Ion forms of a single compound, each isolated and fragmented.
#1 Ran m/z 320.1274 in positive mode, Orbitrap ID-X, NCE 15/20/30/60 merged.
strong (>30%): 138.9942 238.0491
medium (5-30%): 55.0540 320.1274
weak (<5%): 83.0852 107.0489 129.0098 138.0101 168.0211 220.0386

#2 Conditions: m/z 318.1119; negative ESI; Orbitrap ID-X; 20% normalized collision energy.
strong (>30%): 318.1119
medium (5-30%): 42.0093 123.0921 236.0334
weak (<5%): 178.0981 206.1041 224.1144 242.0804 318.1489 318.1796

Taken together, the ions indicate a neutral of 319.1201 from 320.1274 as [M+H]+; 319.1192 from 318.1119 as [M-H]-.
Formula	C15H18ClN5O
Fragments	from the [M-H]- precursor, 236.0334 C9H7ClN5O-
Smiles	c1cccc(Cl)c1C(=O)NCc1nnnn1C1CCCCC1
